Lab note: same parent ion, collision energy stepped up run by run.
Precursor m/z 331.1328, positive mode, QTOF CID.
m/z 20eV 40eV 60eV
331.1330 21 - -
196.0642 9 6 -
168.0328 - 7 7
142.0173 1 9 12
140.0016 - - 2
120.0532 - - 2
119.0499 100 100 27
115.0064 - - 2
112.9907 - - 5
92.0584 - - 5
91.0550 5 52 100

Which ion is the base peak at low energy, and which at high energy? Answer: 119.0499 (C8H7O+) and 91.0550 (C7H7+), respectively.
Question: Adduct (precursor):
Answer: [M+H]+
Question: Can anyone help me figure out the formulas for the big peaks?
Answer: 142.0173 C5H5ClN3+; 119.0499 C8H7O+; 91.0550 C7H7+
Question: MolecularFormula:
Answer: C17H19ClN4O
Question: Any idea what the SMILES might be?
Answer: Cc1ccccc1C(=O)NC1CCN(c2ncc(Cl)cn2)CC1
